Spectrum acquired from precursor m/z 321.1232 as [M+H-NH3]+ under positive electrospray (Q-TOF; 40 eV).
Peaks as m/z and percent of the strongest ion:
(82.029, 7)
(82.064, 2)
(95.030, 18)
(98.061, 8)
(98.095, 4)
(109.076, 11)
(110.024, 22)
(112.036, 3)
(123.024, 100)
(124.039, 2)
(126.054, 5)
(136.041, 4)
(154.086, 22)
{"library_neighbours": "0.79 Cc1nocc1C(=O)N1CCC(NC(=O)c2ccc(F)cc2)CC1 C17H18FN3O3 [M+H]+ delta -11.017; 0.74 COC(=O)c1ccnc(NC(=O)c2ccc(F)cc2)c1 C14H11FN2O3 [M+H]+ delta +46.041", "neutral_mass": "337.1438", "formula": "C16H20FN3O4", "smiles": "CCOC1CN(C(=O)C(CC(N)=O)NC(=O)c2ccccc2F)C1"}
